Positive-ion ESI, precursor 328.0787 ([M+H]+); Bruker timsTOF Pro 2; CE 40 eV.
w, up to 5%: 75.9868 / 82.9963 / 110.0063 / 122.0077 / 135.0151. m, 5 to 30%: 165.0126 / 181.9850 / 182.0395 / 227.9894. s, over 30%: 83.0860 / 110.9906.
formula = C13H17N3O3S2
precursor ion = C13H18N3O3S2+
fragments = 227.9894 C7H6N3O2S2+, 182.0395 C7H8N3OS+, 165.0126 C7H5N2OS+, 110.9906 C5H3OS+, 83.0860 C6H11+
smiles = CC1(CS(=O)(=O)NCc2noc(-c3cccs3)n2)CCC1
